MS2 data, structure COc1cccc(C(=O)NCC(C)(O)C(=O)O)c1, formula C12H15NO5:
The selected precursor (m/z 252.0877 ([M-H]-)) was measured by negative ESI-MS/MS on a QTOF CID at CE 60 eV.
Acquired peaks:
92.0268:100% C6H4O-
93.0343:15% C6H5O-
107.0521:2% C7H7O-
118.0295:6% C7H4NO-
119.0480:3%
120.0470:2% C7H6NO-
121.0292:5% C7H5O2-
146.0235:11%
148.0403:48% C8H6NO2-
163.0395:3%
190.0520:3% C10H8NO3-
Ion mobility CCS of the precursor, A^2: 157.4
